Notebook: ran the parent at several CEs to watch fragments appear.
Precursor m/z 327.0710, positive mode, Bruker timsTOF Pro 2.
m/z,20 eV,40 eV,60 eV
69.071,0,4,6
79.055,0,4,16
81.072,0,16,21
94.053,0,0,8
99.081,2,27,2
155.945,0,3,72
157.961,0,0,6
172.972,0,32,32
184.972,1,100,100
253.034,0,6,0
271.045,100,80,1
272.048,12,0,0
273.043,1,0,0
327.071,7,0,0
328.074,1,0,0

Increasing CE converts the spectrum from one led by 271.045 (C11H16BrN2O+) to one led by 184.972 (C6H6BrN2+).
{"adduct": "[M+H]+", "fragments": "271.045 C11H16BrN2O+, 184.972 C6H6BrN2+, 172.972 C5H6BrN2+, 155.945 C5H3BrN+, 99.081 C6H11O+, 81.072 C6H9+, 79.055 C6H7+", "formula": "C14H19BrN2O2", "smiles": "CCC(=O)N(CC1CCOCC1)c1ccc(Br)cn1"}
